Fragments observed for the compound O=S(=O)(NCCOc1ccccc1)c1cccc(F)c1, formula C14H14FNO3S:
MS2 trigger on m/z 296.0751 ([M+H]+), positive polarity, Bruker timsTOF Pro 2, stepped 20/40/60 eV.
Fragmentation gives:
(202.034,0.84) "C8H9FNO2S+"
(158.992,0.51) "C6H4FO2S+"
(123.036,0.04)
(113.040,0.02)
(95.030,1.00) "C6H4F+"
(75.024,0.12)
(74.016,0.07)
Collision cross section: 172.4
